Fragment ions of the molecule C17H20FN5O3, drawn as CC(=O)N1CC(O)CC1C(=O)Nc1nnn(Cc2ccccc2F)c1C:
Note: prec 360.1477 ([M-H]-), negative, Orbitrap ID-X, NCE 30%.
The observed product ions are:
[100.0399, 258]; [116.0501, 999]; [130.0656, 205]; [154.0504, 256]; [157.0765, 398]; [184.0634, 268]; [185.0714, 150]; [193.0764, 216]; [204.0697, 176]; [211.0870, 378]; [213.0827, 505]; [290.1306, 140].
